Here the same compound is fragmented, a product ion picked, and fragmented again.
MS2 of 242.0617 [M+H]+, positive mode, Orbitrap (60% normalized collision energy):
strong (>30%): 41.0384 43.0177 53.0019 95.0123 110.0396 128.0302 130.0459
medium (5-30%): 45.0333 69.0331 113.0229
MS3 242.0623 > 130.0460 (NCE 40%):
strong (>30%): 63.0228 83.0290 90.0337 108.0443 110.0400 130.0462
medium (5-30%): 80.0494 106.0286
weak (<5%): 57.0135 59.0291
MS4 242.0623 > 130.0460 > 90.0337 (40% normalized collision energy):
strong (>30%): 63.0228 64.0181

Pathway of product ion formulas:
C11H10F2NO3+ -(C5H4O3)-> C6H6F2N+ -(F2H2)-> C6H4N+
What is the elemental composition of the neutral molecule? C11H9F2NO3
Structure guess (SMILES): c1ccc(F)c(NC(=O)C2(C(=O)O)CC2)c1F
